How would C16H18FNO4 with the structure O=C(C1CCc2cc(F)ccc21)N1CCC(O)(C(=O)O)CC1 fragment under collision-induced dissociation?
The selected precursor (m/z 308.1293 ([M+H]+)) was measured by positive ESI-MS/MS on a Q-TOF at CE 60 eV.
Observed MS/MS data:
```text
82.066 2 = C5H8N+
83.048 4 = C5H7O+
109.046 40 = C7H6F+
110.061 2
115.055 57
133.046 35 = C9H6F+
135.061 100 = C9H8F+
```
CCS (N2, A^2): 169.3
